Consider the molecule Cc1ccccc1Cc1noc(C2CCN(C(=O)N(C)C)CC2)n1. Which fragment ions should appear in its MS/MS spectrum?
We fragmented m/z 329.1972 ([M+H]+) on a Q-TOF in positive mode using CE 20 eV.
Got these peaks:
105.0704 6 "C8H9+"; 112.0762 11 "C6H10NO+"; 145.0773 3 "C9H9N2+"; 173.0715 29 "C10H9N2O+"; 284.1402 100 "C16H18N3O2+"; 329.1985 32 "C18H25N4O2+"
Collision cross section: 173.2
